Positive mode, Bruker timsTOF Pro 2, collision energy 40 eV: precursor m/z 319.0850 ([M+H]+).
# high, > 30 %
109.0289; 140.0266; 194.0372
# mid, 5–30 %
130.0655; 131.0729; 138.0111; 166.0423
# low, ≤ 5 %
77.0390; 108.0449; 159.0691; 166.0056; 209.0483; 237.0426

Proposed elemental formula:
C16H15ClN2O3
Fragmentation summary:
194.0372 C10H9ClNO+; 140.0266 C7H7ClN+; 109.0289 C6H5O2+
What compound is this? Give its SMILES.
Cc1ccc(C(=O)NC2CCN(c3ccccc3Cl)C2=O)o1
